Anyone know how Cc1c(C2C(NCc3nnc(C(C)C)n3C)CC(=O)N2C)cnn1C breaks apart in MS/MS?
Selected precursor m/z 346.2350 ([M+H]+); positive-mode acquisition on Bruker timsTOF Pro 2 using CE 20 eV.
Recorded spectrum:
126.103:20
138.103:8
155.129:24
192.114:17
219.125:5
221.140:2
250.167:100
315.194:44
346.236:64
